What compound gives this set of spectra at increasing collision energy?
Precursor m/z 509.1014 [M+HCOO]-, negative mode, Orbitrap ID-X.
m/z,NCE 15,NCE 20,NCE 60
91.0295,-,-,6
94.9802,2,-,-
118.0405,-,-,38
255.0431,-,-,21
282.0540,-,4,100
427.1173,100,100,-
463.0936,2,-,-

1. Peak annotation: 427.1173 C22H16ClN8-, 118.0405 C6H4N3-
2. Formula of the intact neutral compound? C22H18Cl2N8
3. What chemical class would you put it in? Diazines / Pyrimidines and pyrimidine derivatives
4. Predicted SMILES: Cc1cnc(-c2cnc(NCCNc3ccc(C#N)cn3)nc2-c2ccc(Cl)cc2Cl)[nH]1
